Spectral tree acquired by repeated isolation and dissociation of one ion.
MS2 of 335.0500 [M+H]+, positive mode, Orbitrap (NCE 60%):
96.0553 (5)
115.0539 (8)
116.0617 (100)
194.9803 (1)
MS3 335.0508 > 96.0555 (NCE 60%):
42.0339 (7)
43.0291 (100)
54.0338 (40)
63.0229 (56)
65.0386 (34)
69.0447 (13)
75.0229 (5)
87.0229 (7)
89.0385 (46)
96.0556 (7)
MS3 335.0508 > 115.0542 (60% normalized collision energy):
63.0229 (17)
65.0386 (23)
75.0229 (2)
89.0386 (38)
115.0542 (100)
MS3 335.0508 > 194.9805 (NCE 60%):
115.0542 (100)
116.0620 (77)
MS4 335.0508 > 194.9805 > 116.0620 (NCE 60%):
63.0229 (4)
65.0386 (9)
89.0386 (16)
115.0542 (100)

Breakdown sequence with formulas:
C14H16BrN4O+ -(C10H10BrNO)-> C4H6N3+
C14H16BrN4O+ -(C5H9BrN4O)-> C9H7+
C14H16BrN4O+ -(C5H8N4O)-> C9H8Br+ -(Br)-> C9H8+
1. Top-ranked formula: C14H15BrN4O
2. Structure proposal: CC(NC(=O)C1(c2cccc(Br)c2)CC1)c1ncn[nH]1
